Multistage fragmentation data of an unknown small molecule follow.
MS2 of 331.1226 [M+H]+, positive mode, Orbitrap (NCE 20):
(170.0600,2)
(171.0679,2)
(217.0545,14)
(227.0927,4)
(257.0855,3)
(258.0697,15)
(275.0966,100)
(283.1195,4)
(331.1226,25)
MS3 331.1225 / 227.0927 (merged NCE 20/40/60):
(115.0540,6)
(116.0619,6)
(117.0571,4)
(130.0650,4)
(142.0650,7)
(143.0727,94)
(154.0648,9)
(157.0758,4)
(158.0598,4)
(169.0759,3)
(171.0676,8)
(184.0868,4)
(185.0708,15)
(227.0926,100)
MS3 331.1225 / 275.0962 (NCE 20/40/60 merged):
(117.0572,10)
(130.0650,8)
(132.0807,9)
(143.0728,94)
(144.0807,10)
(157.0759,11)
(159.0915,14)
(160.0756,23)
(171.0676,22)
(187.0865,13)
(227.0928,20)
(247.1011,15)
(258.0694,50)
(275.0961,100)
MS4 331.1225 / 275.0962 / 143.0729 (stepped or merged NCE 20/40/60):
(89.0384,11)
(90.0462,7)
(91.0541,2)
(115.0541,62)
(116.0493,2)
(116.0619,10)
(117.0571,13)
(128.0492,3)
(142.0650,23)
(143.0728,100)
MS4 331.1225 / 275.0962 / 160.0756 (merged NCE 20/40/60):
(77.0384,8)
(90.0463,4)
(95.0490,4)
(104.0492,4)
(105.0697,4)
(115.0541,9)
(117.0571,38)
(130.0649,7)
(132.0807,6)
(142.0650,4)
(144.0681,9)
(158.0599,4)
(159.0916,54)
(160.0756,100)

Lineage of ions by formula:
C16H19N4O2S+, minus C4H8OS gives C12H11N4O+
C16H19N4O2S+, minus C3H4O gives C13H15N4OS+, minus C3H6N3OS gives C10H9N+
C16H19N4O2S+, minus C3H4O gives C13H15N4OS+, minus C3H5N3S gives C10H10NO+
formula: C16H18N4O2S
smiles: c1(SC)nnc2c(n1)OC(CC)N(C(=O)CC)c1ccccc1-2
